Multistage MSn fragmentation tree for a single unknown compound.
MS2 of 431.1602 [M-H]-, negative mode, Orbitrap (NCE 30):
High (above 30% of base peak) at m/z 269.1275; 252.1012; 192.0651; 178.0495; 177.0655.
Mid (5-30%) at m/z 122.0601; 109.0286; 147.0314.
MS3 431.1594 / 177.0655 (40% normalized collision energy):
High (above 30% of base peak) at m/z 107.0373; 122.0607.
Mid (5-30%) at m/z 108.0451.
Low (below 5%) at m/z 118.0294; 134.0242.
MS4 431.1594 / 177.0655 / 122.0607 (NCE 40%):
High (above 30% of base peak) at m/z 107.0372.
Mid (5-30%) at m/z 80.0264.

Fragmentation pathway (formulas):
C25H23N2O5-, minus C16H14O3 gives C9H9N2O2-, minus C2HNO gives C7H8NO-
Which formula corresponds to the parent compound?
C25H24N2O5
Putative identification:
EiM08-08788
Proposed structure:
COc1cccc(NC(=O)C(Cc2ccccc2)NC(=O)C2COc3ccccc3O2)c1
